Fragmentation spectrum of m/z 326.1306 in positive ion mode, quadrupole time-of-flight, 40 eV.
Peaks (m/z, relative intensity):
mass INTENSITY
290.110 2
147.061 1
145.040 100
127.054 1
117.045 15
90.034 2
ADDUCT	[M+H]+
NEUTRAL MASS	325.1227
CANDIDATE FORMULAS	C9H18F2N7O2P (+1.7 ppm), C18H16FN3O2 (+2.1 ppm), C13H16F5N3O (+6.1 ppm); 46 CHNOPSFCl formulas within 10 ppm
FORMULA	C18H16FN3O2
PRECURSOR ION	C18H17FN3O2+
FRAGMENTS	145.040 C8H5N2O+
GROUPS	amide; alcohol; benzene ring; pyrrolidine; imidazole; aryl fluoride
SMILES	O=C(c1cccc2[nH]cnc12)N1CC(O)CC1c1cccc(F)c1
